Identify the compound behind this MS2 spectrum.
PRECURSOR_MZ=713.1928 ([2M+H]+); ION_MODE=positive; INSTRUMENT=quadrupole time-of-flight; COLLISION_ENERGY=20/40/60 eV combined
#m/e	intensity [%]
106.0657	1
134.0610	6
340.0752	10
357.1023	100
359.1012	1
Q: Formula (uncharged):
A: C17H16N4O3S
Q: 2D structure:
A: CS(=O)(=O)c1ccc2ncnc(NCc3ccc(C(N)=O)cc3)c2c1
